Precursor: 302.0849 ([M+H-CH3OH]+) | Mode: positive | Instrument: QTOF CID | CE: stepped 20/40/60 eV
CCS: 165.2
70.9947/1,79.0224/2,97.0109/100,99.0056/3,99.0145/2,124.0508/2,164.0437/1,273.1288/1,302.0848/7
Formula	C17H19NO4S
Smiles	COCCN(Cc1cccs1)C(=O)c1ccc2c(c1)OCCO2
